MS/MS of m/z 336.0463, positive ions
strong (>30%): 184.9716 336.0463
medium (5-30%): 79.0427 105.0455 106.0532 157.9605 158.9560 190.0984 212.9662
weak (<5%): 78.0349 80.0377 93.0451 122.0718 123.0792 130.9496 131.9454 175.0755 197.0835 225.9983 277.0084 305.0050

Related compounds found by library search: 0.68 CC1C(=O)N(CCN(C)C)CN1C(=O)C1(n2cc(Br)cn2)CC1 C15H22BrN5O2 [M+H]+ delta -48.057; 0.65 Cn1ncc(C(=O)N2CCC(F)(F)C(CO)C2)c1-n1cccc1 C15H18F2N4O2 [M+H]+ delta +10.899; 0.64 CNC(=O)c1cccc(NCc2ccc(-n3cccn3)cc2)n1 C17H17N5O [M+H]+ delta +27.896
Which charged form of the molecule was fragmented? [M+H]+
Which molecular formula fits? C13H14BrN5O
Q: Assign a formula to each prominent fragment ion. 212.9662 C7H6BrN2O+, 190.0984 C10H12N3O+, 184.9716 C6H6BrN2+, 158.9560 C4H4BrN2+, 106.0532 C6H6N2+, 105.0455 C6H5N2+, 79.0427 C5H5N+
Structure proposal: CN(Cc1cnccn1)C(=O)C1(n2cc(Br)cn2)CC1
Instrument: Bruker timsTOF Pro 2
Which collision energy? stepped 20/40/60 eV
Collision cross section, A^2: 164.6
